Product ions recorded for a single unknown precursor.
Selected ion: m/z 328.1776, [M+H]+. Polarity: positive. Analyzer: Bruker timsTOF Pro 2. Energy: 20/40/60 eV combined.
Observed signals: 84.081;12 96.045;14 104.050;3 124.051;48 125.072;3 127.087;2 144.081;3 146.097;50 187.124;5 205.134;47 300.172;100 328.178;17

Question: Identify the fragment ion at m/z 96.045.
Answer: C5H6NO+
Question: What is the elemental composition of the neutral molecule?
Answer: C17H21N5O2
Question: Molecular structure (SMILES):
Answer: CN(C(=O)Cc1cnnn1C)C1CCCN(c2ccccc2)C1=O
